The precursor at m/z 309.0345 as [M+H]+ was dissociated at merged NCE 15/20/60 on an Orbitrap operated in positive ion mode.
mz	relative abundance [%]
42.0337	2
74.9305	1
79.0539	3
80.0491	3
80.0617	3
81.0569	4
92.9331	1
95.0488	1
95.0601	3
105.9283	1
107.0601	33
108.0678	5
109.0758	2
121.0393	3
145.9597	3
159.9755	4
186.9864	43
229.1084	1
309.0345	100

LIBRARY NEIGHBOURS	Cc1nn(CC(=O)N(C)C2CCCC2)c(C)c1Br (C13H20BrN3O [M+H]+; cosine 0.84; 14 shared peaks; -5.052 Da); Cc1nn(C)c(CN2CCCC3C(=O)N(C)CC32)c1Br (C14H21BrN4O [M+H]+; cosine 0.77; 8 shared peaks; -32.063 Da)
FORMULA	C12H13BrN4O
SMILES	Cc1nn(CC(=O)Nc2cccnc2)c(C)c1Br
